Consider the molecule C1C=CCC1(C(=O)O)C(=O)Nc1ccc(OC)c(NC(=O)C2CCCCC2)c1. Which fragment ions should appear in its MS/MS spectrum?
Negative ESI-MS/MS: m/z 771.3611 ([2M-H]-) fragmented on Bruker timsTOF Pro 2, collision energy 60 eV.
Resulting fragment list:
232.1216 999
243.0803 35
247.1435 203
247.1499 105
